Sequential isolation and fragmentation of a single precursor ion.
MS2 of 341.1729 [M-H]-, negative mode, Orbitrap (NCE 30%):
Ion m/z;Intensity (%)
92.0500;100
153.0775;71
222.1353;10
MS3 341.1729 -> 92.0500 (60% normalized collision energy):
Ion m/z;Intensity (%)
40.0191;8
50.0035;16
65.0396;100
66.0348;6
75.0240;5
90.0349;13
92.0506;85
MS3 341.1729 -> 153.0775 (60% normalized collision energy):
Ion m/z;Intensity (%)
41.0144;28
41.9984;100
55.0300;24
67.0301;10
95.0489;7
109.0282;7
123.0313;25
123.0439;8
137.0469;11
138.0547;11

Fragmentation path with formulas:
C17H21N6O2- -(C11H15N5O2)-> C6H6N-
FORMULA	C17H22N6O2
SMILES	CN(C)c1nc(N2CCOCC2)ncc1NC(=O)Nc1ccccc1
